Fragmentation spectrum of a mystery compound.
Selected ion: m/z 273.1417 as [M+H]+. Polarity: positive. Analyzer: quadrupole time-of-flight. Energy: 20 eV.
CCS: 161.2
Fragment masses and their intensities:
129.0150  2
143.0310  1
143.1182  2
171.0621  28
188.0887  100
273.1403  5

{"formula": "C13H18F2N2O2", "groups": "urea, benzene ring, aryl fluoride", "smiles": "CC(C)NC(=O)NC(C)COc1ccc(F)cc1F"}
